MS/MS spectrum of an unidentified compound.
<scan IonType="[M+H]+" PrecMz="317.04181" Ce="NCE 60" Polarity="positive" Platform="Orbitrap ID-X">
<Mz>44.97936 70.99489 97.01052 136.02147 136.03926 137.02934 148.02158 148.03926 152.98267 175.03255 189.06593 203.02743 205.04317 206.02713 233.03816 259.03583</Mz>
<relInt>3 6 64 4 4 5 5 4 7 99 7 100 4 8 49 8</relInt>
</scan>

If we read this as [M+H]+, the neutral should be 317.04181 - 1.0073 = 316.0345 Da.
Candidates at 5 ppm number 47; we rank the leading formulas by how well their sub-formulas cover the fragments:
C15H12N2O2S2 +1.6 ppm, 100%
C12H13FN2O3S2 -2.0 ppm, 98%
C9H11F3N2O5S +1.4 ppm, 96%
C7H14ClFN6OS2 +0.7 ppm, 93%
Top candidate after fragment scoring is C15H12N2O2S2 at +1.6 ppm with RDBE 11.
Peak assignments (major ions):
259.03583 C13H11N2S2+, loss of C2H2O2
233.03816 C11H9N2O2S+, loss of C4H4S
203.02743 C10H7N2OS+, loss of C5H6OS
175.03255 C9H7N2S+, loss of C6H6O2S
97.01052 C5H5S+, loss of C10H8N2O2S
Fragment-to-structure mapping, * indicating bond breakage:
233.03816 *Cc1csc(Nc2ccc3c(c2)OCO3)n1
97.01052 *Cc1ccsc1
Conclusion: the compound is c1cc(Cc2csc(Nc3ccc4c(c3)OCO4)n2)cs1, formula C15H12N2O2S2.
